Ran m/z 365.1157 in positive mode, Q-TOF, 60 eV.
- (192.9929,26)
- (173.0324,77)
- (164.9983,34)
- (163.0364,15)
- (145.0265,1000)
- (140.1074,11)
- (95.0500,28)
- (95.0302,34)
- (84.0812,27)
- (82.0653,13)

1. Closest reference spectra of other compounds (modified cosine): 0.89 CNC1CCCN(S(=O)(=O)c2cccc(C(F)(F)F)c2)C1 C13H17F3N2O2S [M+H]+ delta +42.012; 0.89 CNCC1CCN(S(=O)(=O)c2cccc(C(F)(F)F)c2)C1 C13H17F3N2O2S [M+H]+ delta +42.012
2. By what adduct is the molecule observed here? [M+H]+
3. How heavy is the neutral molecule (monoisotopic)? 364.1068
4. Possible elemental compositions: C15H22F2N2O2S2 (-1.8 ppm), C15H19F3N2O3S (+4.3 ppm), C13H19F2N4O4P (-7.6 ppm); 124 CHNOPSFCl formulas within 10 ppm
5. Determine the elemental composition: C15H19F3N2O3S
6. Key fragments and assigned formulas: 145.0265 C7H4F3+
7. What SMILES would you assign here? C1(NS(=O)(=O)c2ccc(C(F)(F)F)cc2)(C(=O)NCC)CCCC1
